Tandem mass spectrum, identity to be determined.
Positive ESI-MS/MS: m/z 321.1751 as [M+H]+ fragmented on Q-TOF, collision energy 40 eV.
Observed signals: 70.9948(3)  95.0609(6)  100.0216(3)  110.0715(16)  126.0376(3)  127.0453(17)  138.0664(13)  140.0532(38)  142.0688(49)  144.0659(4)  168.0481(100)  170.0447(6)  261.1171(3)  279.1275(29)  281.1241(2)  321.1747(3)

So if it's [M+H]+, the molecule itself is 321.1751 - 1.0073 = 320.1678 Da.
The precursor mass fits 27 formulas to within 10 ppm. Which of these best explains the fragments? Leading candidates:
C13H25FN4O2S -1.3 ppm, 85%
C16H24N4OS +2.3 ppm, 96%
C14H29N2O2PS -2.8 ppm, 75%
C16H24N4OS is favoured by the fragmentation data (+2.3 ppm; RDBE 7).
Explained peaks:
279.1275 C13H19N4OS+, loss of propene (C3H6)
168.0481 C8H10NOS+, loss of C8H15N3
142.0688 C7H12NS+, loss of C9H13N3O
140.0532 C7H10NS+, loss of C9H15N3O
127.0453 C6H9NS+, loss of C10H16N3O
For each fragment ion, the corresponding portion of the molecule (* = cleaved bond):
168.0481 *C(=O)c1sc(C(C)C)nc1C
142.0688 *c1sc(C(C)C)nc1C
140.0532 *c1sc(C(C)C)nc1C
Hit: N-[3,5-dimethyl-1-(propan-2-yl)-1H-pyrazol-4-yl]-4-methyl-2-(propan-2-yl)-1,3-thiazole-5-carboxamide, C16H24N4OS, Cc1nc(C(C)C)sc1C(=O)Nc1c(C)nn(C(C)C)c1C
